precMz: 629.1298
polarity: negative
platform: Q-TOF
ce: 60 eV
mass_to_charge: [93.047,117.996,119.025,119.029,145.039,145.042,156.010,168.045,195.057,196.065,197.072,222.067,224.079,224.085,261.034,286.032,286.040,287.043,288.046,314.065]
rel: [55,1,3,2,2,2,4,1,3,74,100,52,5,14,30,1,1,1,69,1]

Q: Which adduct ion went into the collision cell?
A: [2M-H]-
Q: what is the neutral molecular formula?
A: C15H13N3O3S
Q: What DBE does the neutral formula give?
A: 11
Q: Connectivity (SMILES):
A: c1(NC(=O)c2cccc(S(=O)(=O)NCC#C)c2)ccncc1
Q: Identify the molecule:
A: 3-[(prop-2-yn-1-yl)sulfamoyl]-N-(pyridin-4-yl)benzamide
